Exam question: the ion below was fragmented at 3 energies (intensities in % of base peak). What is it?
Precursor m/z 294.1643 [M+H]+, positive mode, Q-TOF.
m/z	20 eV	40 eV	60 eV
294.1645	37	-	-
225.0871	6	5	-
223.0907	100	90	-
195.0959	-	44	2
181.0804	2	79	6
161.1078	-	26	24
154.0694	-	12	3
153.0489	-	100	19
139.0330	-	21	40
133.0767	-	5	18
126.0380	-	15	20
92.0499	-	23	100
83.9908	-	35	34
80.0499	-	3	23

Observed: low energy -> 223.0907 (C11H15N2OS+) base peak; high energy -> 92.0499 (C6H6N+) base peak.
- Fragment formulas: 223.0907 C11H15N2OS+, 195.0959 C10H15N2S+, 181.0804 C9H13N2S+, 153.0489 C7H9N2S+, 139.0330 C6H7N2S+, 133.0767 C8H9N2+, 126.0380 C6H8NS+, 92.0499 C6H6N+
- What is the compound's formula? C15H23N3OS
- Report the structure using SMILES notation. CC(C)c1cnc(SCC(=O)N(C)C2CC2)n1C1CC1
